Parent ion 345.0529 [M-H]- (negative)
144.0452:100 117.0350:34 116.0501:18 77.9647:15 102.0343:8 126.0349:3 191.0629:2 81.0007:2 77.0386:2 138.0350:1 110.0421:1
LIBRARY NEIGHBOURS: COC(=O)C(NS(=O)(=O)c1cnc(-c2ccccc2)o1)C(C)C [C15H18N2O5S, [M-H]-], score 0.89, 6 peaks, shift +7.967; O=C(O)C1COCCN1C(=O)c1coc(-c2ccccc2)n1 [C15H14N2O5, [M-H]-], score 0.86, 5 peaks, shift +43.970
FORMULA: C14H13F3N2O3S
FRAGMENTS: 144.0452 C9H6NO-; 126.0349 C9H4N-; 116.0501 C8H6N-; 77.9647 NO2S-
SMILES: c1(S(=O)(=O)NC2(CC(F)(F)F)CC2)cnc(-c2ccccc2)o1
INSTRUMENT: Bruker timsTOF Pro 2
COLLISION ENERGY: 60 eV
CCS: 181.8
